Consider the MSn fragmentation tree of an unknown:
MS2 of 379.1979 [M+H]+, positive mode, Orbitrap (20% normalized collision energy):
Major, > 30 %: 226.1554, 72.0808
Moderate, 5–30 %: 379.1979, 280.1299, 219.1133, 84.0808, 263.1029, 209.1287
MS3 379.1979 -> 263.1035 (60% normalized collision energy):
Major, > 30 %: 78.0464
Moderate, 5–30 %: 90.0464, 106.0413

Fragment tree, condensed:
C18H27N4O5+ -(C5H12N2O)-> C13H15N2O4+
formula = C18H26N4O5
smiles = NC(CCCCNC(=O)OCc1ccc([N+](=O)[O-])cc1)C(=O)N1CCCC1
